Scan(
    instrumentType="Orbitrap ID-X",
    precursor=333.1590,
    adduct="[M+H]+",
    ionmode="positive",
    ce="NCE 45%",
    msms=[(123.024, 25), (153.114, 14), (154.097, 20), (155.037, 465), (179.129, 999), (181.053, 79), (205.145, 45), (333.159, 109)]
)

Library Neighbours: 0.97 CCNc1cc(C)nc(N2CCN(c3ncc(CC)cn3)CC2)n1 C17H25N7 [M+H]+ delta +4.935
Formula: C16H21ClN6
Precursor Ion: C16H22ClN6+
Fragments: 181.053 C9H10ClN2+; 179.129 C9H15N4+; 155.037 C7H8ClN2+
Smiles: Cc1cc(N(C)C)nc(N2CCN(c3ccc(Cl)cn3)CC2)n1
